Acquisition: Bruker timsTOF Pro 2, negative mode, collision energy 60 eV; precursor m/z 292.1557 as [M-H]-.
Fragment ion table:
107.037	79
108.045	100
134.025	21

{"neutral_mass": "293.1627", "candidate_formulas": "C16H23NO4 (+0.9 ppm), C17H19N5 (-3.6 ppm), C14H22F3NO2 (+9.3 ppm); 14 CHNOPSFCl formulas within 10 ppm", "formula": "C16H23NO4", "groups": "carboxylic acid; amide; benzene ring", "smiles": "CCOc1ccccc1NC(=O)CC(C)(C(=O)O)C(C)C", "name": "2-{[(2-ethoxyphenyl)carbamoyl]methyl}-2,3-dimethylbutanoic acid"}
